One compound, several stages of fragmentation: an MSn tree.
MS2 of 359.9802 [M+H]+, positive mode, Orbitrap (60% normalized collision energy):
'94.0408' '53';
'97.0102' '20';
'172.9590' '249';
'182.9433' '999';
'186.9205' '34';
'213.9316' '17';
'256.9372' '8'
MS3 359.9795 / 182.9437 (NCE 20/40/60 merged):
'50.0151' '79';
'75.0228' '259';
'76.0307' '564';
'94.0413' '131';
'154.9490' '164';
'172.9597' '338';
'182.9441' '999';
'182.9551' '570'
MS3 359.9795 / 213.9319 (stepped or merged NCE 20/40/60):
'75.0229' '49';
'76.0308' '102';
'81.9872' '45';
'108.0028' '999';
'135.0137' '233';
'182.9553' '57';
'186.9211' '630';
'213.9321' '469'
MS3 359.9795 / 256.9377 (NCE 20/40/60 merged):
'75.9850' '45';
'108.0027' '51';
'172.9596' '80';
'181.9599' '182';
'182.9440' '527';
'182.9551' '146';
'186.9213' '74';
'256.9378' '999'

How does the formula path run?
C15H11BrN3OS+, minus C8H7N3S gives C7H4BrO+
Formula: C15H10BrN3OS
Smiles: O=C(Nc1nc(-c2ccccc2)ns1)c1cccc(Br)c1
